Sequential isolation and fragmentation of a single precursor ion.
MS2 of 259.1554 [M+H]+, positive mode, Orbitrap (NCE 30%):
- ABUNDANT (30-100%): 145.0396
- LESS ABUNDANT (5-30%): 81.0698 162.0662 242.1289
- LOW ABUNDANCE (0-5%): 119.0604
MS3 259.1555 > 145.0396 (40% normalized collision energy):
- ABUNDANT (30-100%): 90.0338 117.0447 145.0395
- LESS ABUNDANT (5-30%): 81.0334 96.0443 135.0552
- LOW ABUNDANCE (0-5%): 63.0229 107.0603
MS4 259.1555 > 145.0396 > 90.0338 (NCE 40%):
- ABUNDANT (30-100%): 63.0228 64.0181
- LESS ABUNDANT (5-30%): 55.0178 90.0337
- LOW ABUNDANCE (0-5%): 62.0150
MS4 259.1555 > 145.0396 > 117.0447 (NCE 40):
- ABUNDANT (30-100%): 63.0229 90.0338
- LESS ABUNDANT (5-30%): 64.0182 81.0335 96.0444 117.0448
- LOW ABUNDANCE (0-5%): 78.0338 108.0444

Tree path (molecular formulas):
C14H19N4O+ -(C6H14N2)-> C8H5N2O+ -(C2HNO)-> C6H4N+
C14H19N4O+ -(C6H14N2)-> C8H5N2O+ -(CO)-> C7H5N2+
Formula	C14H18N4O
Smiles	NC1CCC(NC(=O)c2cnn3ccccc23)CC1
